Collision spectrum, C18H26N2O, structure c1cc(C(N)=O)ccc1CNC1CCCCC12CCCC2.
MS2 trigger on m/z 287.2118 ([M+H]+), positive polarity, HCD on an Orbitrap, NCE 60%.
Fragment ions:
151.086 3 C8H11N2O+
134.060 37 C8H8NO+
106.065 45 C7H8N+
95.085 51 C7H11+
95.060 7
91.054 11 C7H7+
81.070 100 C6H9+
79.054 13 C6H7+
69.070 5 C5H9+
67.054 23 C5H7+
55.054 5 C4H7+
